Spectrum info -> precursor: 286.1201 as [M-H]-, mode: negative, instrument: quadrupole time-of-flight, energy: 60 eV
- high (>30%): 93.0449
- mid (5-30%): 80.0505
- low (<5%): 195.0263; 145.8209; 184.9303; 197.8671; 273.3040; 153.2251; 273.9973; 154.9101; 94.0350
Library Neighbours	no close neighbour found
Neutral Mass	287.1270
Candidate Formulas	C15H17N3O3 (+1.3 ppm), C8H23ClN5O2P (-1.4 ppm), C9H23Cl2N5O (-2.1 ppm), C9H19F2N3O5 (-6.6 ppm), C15H20ClF2N (+7.5 ppm); 29 CHNOPSFCl formulas within 10 ppm
Formula	C15H17N3O3
Fragments	93.0449 C5H5N2-, 80.0505 C5H6N-
Smiles	Cn1cc(CCCNC(=O)c2cccc(C(=O)O)c2)cn1
